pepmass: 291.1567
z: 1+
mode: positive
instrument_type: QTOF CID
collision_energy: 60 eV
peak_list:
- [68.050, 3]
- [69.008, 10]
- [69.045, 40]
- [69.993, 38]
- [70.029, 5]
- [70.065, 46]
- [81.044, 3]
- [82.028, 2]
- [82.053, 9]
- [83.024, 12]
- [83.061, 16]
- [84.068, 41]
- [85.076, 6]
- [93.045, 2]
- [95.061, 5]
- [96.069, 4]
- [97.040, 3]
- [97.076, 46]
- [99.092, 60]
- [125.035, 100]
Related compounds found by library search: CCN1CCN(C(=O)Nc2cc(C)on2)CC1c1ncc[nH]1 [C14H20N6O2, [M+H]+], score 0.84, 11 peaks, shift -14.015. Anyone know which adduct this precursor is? [M+H]+. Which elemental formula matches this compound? C13H18N6O2. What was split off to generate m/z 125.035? C8H14N4. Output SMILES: Cc1cc(NC(=O)N2CCN(C)C(c3ncc[nH]3)C2)no1.
